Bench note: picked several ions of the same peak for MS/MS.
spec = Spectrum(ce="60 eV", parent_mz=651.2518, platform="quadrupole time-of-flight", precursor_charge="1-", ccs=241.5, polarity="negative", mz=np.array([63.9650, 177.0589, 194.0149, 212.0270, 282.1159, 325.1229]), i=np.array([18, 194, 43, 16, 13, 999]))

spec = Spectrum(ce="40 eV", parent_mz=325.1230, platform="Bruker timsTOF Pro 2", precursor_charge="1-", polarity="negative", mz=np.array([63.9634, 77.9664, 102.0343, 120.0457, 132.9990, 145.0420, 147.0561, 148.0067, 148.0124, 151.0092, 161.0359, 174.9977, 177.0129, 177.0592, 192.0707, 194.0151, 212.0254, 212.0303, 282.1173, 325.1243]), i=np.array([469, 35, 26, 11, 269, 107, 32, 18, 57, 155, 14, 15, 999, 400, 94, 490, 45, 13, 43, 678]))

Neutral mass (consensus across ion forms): 326.1295 from 651.2518 as [2M-H]-, 326.1303 from 325.1230 as [M-H]-
Provide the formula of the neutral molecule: C15H22N2O4S
Fragment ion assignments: from the [M-H]- precursor, 212.0254 C8H8N2O3S-, 194.0151 C8H6N2O2S-, 192.0707 C7H14NO3S-, 177.0592 C7H13O3S-, 63.9634 O2S-
In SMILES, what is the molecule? CC1(CS(=O)(=O)NCc2cccc(C(N)=O)c2)CCOCC1
Putative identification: 3-{[(4-methyloxan-4-yl)methanesulfonamido]methyl}benzamide
